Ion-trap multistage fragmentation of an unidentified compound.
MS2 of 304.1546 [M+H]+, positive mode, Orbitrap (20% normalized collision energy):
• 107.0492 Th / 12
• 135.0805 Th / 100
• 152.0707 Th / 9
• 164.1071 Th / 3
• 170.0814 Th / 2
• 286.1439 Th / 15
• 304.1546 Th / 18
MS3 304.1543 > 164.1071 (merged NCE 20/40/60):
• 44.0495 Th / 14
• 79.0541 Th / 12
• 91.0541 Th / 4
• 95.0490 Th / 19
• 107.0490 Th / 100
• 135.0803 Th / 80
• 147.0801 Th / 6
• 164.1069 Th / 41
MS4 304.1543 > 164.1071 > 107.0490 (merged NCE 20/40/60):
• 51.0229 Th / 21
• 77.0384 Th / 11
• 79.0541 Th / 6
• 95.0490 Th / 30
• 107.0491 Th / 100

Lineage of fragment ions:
C17H22NO4+ -(C7H8O3)-> C10H14NO+ -(C3H7N)-> C7H7O+
State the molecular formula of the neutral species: C17H21NO4. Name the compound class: Benzene and substituted derivatives / Phenethylamines. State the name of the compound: fenoterol. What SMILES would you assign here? CC(Cc1ccc(O)cc1)NCC(O)c1cc(O)cc(O)c1.
